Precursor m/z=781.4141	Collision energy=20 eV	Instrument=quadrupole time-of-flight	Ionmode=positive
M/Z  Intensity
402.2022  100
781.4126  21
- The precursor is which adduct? [2M+Na]+
- Exact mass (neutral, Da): 379.2121
- What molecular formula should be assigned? C20H25N7O
